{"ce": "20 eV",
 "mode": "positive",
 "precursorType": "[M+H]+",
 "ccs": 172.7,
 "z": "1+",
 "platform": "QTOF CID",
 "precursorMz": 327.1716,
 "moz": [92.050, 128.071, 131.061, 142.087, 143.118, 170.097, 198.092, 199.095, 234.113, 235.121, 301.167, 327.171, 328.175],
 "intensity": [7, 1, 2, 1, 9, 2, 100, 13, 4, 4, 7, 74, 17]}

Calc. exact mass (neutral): 326.1630. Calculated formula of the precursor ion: C19H23N2O3+. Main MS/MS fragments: 234.113 C13H16NO3+, 198.092 C13H12NO+, 92.050 C6H6N+. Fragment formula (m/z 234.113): C13H16NO3+. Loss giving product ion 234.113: C6H7N. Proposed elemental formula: C19H22N2O3. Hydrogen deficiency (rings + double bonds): 10. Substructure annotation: carboxylic acid, tertiary amine, benzene ring, pyridine, piperidine. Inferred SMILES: C(=O)(O)C1CCN(Cc2ccccc2OCc2cccnc2)CC1.
